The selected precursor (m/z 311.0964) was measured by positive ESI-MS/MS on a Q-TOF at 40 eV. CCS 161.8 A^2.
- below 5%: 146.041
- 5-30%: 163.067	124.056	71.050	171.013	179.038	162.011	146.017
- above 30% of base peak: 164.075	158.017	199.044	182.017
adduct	[M+H]+
formula	C15H16ClFN2O2
name	3-[2-(2-chloro-6-fluorophenyl)ethyl]-5-[(oxolan-2-yl)methyl]-1,2,4-oxadiazole
smiles	Fc1cccc(Cl)c1CCc1noc(CC2CCCO2)n1
